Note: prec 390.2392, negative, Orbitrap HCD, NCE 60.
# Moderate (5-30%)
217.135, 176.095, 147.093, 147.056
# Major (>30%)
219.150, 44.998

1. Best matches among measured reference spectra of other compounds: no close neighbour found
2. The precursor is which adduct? [M+HCOO]-
3. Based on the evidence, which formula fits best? C20H31N3O2
4. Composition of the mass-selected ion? C21H32N3O4-
5. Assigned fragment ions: 219.150 C13H19N2O-, 176.095 C10H12N2O-, 147.093 C9H11N2-
6. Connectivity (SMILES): CCCN(CCC)C(=O)c1ccc(NC(=O)NC2CCCCC2)cc1
